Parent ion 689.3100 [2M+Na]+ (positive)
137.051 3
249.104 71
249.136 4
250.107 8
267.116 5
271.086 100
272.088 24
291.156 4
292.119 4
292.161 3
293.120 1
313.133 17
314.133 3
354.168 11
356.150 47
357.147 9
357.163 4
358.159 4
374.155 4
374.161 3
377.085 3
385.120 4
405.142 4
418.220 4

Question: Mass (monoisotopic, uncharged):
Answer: 333.1601
Question: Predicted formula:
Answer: C16H20FN5O2
Question: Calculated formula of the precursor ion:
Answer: C32H40F2N10NaO4+
Question: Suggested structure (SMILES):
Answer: CC1CCC(C(=O)Nc2ccc(-c3nnnn3C(C)C)c(F)c2)O1
Question: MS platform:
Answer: Bruker timsTOF Pro 2
Question: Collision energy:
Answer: 60 eV
Question: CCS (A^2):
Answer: 268.4
